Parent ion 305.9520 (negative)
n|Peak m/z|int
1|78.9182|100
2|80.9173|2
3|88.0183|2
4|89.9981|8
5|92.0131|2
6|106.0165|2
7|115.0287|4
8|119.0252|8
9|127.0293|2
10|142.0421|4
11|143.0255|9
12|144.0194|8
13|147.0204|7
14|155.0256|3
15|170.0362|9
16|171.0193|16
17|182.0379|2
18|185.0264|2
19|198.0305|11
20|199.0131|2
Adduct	[M-H]-
Neutral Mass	306.9593
Formula	C11H6BrN3O3
Smiles	Oc1cncc(-c2nc(-c3ccc(Br)o3)no2)c1
Instrument	Bruker timsTOF Pro 2
Collision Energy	40 eV
Ccs	171.8
